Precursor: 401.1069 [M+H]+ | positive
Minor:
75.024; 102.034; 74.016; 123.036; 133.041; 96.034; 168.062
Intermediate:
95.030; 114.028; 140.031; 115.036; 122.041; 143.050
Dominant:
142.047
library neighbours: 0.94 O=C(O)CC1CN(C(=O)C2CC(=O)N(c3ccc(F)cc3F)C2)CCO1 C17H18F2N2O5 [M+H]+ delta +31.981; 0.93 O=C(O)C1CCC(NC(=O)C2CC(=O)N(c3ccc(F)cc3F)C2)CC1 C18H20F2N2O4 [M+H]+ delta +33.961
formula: C19H14F2N4O4
smiles: O=C(Nc1ccc(-c2noc(=O)[nH]2)cc1)C1CC(=O)N(c2ccc(F)cc2F)C1
name: 1-(2,4-difluorophenyl)-5-oxo-N-[4-(5-oxo-4,5-dihydro-1,2,4-oxadiazol-3-yl)phenyl]pyrrolidine-3-carboxamide
instrument: Bruker timsTOF Pro 2
collision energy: 60 eV
ccs: 204.6
